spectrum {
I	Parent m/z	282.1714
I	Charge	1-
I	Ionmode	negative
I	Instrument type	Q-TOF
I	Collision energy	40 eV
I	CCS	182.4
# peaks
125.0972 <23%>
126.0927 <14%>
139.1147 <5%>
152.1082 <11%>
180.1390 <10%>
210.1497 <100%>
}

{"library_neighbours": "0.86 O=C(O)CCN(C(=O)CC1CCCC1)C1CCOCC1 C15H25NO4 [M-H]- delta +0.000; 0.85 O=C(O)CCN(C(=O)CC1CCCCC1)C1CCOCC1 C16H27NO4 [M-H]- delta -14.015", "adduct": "[M-H]-", "neutral_mass": "283.1784", "formula": "C15H25NO4", "fragments": "210.1497 C12H20NO2-, 180.1390 C11H18NO-, 152.1082 C9H14NO-, 139.1147 C9H15O-, 126.0927 C7H12NO-, 125.0972 C8H13O-", "smiles": "O=C(O)CCN(C(=O)C1CCCCC1)C1CCOCC1"}
